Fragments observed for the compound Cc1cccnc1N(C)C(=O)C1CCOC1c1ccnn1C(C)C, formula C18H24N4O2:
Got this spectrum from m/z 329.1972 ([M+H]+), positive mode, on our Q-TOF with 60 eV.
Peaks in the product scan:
above 30% of base peak: [92.0497, 119.0607, 123.0921]
5-30%: [108.0683, 95.0246, 65.0389, 81.0450, 121.0764, 118.0526]
below 5%: [82.0649, 147.0561, 69.0337, 97.0285, 175.0863, 110.0603, 80.0496, 94.0652, 107.0610]
Collision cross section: 176.1
